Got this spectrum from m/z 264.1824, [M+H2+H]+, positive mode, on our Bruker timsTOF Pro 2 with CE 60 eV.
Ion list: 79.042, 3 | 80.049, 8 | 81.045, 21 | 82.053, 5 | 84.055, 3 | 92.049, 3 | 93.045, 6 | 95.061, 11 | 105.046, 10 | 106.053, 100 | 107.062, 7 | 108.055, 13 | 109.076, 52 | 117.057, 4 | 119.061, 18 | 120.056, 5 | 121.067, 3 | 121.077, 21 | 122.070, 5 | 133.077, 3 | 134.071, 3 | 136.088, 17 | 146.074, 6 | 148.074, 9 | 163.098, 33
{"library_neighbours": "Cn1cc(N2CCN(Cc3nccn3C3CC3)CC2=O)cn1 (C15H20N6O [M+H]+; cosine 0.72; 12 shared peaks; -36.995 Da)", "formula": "C13H19N5O", "fragments": "163.098 C8H11N4+; 121.077 C7H9N2+; 109.076 C6H9N2+; 106.053 C6H6N2+; 81.045 C4H5N2+", "groups": "methoxy, tertiary amine, pyrrolidine", "smiles": "COC1CN(Cc2cc[nH]c2)CC1c1cn(C)nn1"}
